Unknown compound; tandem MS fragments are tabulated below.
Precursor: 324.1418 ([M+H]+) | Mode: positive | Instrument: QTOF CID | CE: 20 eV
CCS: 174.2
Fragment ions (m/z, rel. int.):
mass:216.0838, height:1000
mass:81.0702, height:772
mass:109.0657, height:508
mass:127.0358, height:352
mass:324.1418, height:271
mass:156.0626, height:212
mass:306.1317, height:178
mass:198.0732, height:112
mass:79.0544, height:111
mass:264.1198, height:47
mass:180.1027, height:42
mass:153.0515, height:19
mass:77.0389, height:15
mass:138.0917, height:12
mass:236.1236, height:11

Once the [M+H]+ adduct is accounted for, M = 324.1418 - 1.0073 = 323.1345 Da.
Filtering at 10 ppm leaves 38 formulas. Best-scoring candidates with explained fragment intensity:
C12H17N7O4 +1.0 ppm, 100%
C10H19F2N7OS +1.7 ppm, 100%
C17H19F2NO3 +3.8 ppm, 100%
C12H17F4N5O -7.4 ppm, 100%
C10H16F3N7O2 +8.6 ppm, 100%
Coverage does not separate C17H19F2NO3 from C12H17N7O4; the formula is C17H19F2NO3 (+3.8 ppm, RDBE 8).
Taking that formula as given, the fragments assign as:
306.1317 C17H18F2NO2+, loss of water (H2O)
264.1198 C15H16F2NO+, loss of acetic acid (C2H4O2)
216.0838 C10H12F2NO2+, loss of C7H8O
198.0732 C10H10F2NO+, loss of C7H10O2
156.0626 C8H8F2N+, loss of C9H12O3
127.0358 C7H5F2+, loss of C10H15NO3
81.0702 C6H9+, loss of C11H11F2NO3
79.0544 C6H7+, loss of C11H13F2NO3
Substructures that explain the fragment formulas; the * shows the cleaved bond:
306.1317 *C(=O)CCN(Cc1ccc(F)c(F)c1)C(=O)C1CC1C1CC1
264.1198 *CN(Cc1ccc(F)c(F)c1)C(=O)C1CC1C1CC1
216.0838 *N(CCC(=O)O)Cc1ccc(F)c(F)c1
156.0626 *CN(*)Cc1ccc(F)c(F)c1
Final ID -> c1c(CN(CCC(=O)O)C(=O)C2CC2C2CC2)ccc(F)c1F | C17H19F2NO3
